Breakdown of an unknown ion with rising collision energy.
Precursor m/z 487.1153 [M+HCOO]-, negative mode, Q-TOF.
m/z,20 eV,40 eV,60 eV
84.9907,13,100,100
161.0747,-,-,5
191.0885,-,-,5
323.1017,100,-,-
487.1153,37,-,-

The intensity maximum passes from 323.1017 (C16H14F3N2O2-) at low energy to 84.9907 (CF3O-) at high energy.
1. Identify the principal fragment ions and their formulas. 323.1017 C16H14F3N2O2-, 84.9907 CF3O-
2. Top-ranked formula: C20H21F3N2O4S
3. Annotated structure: O=C(CCc1ccccc1OC(F)(F)F)N(Cc1cccnc1)C1CCS(=O)(=O)C1
4. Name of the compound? N-(1,1-dioxo-1lambda6-thiolan-3-yl)-N-[(pyridin-3-yl)methyl]-3-[2-(trifluoromethoxy)phenyl]propanamide
